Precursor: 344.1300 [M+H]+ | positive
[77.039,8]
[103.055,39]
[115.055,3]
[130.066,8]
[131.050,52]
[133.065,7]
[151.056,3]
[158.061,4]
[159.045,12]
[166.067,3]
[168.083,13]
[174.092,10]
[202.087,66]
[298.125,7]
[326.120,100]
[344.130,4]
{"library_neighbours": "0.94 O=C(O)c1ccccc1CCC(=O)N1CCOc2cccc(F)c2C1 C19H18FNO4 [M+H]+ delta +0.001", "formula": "C19H18FNO4", "neutral_losses": "H2O (water) to 326.120, CH2O2 (formic acid (or H2O + CO)) to 298.125", "groups": "carboxylic acid; amide; benzene ring; aryl fluoride", "name": "2-[3-(7-fluoro-2,3,4,5-tetrahydro-1,4-benzoxazepin-4-yl)-3-oxopropyl]benzoic acid", "smiles": "O=C(O)c1ccccc1CCC(=O)N1CCOc2ccc(F)cc2C1", "instrument": "Bruker timsTOF Pro 2", "collision_energy": "stepped 20/40/60 eV", "ccs": "174.6"}
